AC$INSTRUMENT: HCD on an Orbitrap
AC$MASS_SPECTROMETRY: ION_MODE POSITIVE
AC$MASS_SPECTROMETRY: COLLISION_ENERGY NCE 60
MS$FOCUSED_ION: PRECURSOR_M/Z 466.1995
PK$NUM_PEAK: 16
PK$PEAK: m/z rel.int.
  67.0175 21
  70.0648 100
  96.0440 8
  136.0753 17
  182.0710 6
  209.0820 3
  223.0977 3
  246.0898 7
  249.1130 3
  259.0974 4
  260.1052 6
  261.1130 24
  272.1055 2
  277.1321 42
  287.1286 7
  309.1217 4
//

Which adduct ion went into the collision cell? [M+H]+. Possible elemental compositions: C24H36NO2PS2 (-0.6 ppm), C26H23N7O2 (+1.9 ppm), C18H24F5N7O2 (+2.3 ppm), C21H37FNO3PS2 (-3.1 ppm), C15H31N9O4S2 (-3.9 ppm); 101 CHNOPSFCl formulas within 5 ppm. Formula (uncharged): C26H23N7O2. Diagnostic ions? 70.0648 = pyrrolinium (proline/pyrrolidine immonium). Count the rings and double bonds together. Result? 19. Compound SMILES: C1(c2nc(-c3ccc(C(=O)Nc4ccccn4)cc3)c3c(N)nccn23)CCCN1C(=O)C#CC. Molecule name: Acalabrutinib.
